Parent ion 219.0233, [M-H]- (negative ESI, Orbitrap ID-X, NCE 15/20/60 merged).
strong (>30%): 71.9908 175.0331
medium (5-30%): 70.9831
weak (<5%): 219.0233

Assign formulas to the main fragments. 175.0331 C9H7N2S-. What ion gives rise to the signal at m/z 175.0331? C9H7N2S-. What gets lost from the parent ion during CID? CO2 (carbon dioxide) to 175.0331. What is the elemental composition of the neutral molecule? C10H8N2O2S. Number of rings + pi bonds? 8. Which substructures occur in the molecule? carboxylic acid; benzene ring. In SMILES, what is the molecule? Nc1c(-c2ccccc2)nsc1C(=O)O. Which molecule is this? 4-amino-3-phenyl-1,2-thiazole-5-carboxylic acid.
